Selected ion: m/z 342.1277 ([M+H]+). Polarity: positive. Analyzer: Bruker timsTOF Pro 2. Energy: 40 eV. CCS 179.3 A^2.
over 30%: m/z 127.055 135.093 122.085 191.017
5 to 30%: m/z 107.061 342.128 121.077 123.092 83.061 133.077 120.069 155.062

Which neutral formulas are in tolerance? C18H19N3O2S (+1.8 ppm), C17H24ClNO2S (-3.5 ppm), C15H23ClF3NS (+3.6 ppm), C13H19F4N3OS (+5.7 ppm), C10H17F6N3O3 (+8.8 ppm); 64 CHNOPSFCl formulas within 10 ppm
Best-fit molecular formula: C18H19N3O2S
SMILES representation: Cn1ccnc1C1CCCN1S(=O)(=O)c1ccc2ccccc2c1
What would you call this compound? 1-methyl-2-[1-(naphthalene-2-sulfonyl)pyrrolidin-2-yl]-1H-imidazole
